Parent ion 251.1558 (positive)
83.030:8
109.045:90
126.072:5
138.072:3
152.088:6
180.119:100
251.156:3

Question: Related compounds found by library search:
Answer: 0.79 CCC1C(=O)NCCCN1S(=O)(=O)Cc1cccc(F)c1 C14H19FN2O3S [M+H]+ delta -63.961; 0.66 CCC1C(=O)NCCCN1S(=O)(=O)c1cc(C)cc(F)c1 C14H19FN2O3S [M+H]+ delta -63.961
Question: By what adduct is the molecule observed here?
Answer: [M+H]+
Question: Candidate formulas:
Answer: C14H19FN2O (+1.5 ppm), C11H20F2N2O2 (-3.0 ppm), C17H18N2 (+6.1 ppm); 9 CHNOPSFCl formulas within 10 ppm
Question: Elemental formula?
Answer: C14H19FN2O
Question: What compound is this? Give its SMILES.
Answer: CC(N)C(=O)N(Cc1ccccc1F)C1CCC1
Question: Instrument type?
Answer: Bruker timsTOF Pro 2
Question: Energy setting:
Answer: stepped 20/40/60 eV
Question: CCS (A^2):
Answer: 155.3
